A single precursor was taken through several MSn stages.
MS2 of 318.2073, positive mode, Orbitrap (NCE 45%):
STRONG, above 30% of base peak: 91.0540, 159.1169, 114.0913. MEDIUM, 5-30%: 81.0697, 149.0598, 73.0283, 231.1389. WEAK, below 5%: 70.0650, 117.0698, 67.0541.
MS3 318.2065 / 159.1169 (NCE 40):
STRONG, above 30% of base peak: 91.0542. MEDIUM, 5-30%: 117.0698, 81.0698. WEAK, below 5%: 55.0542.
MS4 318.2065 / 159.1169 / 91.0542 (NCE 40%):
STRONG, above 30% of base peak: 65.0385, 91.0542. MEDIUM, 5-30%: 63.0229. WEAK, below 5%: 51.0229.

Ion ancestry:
C19H28NO3+, minus C7H13NO3 gives C12H15+, minus C5H8 gives C7H7+
Adduct	[M+H]+
Formula	C19H27NO3
Class	Oxazinanes / Morpholines
Smiles	O=C(OCCN1CCOCC1)C1(c2ccccc2)CCCCC1
